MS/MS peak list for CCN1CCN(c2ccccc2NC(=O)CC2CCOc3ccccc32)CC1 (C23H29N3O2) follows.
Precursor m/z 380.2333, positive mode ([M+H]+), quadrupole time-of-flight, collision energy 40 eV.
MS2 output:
72.0807:37[C4H10N+] 105.0702:140[C8H9+] 131.0495:47[C9H7O+] 133.0652:999[C9H9O+] 135.0920:50[C8H11N2+] 161.1078:40[C10H13N2+] 175.1107:23 204.1496:24[C12H18N3+] 206.1657:384[C12H20N3+] 215.1420:46 229.1579:25 291.1494:59[C19H19N2O+] 305.1647:25[C20H21N2O+] 380.2326:71[C23H30N3O2+]
